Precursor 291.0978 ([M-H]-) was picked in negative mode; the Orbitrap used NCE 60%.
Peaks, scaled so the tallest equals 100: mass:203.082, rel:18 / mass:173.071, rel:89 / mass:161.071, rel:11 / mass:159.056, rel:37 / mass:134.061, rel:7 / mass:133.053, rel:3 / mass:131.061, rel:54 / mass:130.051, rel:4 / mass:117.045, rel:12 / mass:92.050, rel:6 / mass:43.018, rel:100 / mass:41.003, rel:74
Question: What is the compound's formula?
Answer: C14H16N2O5
Question: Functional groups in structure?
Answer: carboxylic acid; amide; benzene ring; morpholine
Question: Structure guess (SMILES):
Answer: CC(=O)Nc1ccc(C(=O)N2CCOC(C(=O)O)C2)cc1
